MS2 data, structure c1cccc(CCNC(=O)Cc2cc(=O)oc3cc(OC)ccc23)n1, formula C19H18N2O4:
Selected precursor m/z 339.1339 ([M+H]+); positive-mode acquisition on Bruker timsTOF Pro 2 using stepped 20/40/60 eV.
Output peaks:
<masses>78.034 94.066 102.047 106.066 118.042 123.092 145.066 146.037 149.070 151.040 161.061 174.032 189.056 217.050 339.134</masses>
<heights>7 4 3 65 4 37 5 3 10 3 22 3 2 100 30</heights>
Collision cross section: 181.4
